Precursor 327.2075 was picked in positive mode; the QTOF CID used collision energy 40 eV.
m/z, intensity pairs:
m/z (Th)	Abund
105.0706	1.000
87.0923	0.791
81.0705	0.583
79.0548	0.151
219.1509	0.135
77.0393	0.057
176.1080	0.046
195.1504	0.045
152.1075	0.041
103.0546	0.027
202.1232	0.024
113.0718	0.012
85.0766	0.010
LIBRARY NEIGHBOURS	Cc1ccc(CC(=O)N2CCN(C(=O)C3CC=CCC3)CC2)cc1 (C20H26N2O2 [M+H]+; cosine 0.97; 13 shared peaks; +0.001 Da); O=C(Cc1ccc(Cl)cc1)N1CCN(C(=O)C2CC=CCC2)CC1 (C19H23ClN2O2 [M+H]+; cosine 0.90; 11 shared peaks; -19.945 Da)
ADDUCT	[M+H]+
FORMULA	C20H26N2O2
PRECURSOR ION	C20H27N2O2+
DIAGNOSTIC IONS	77.0393 = phenyl
RDBE	9
SMILES	Cc1ccccc1CC(=O)N1CCN(C(=O)C2CC=CCC2)CC1
NAME	1-[4-(cyclohex-3-ene-1-carbonyl)piperazin-1-yl]-2-(2-methylphenyl)ethan-1-one
